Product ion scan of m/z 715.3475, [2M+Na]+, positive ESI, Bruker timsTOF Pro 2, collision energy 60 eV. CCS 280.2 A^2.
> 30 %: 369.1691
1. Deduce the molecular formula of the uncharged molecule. C21H22N4O
2. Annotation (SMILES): c1(C)c(C(=O)N2CCc3ccccc3C2C)nnn1-c1cccc(C)c1
